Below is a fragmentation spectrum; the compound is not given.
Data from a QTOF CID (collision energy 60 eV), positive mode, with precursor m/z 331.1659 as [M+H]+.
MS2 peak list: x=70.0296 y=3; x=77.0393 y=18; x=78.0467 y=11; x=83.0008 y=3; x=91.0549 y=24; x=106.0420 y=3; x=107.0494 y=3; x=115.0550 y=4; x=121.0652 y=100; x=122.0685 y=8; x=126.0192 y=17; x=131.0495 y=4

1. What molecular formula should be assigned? C18H22N2O4
2. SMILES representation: COc1ccc(CC2CCN(C(=O)c3cc(OC)no3)CC2)cc1
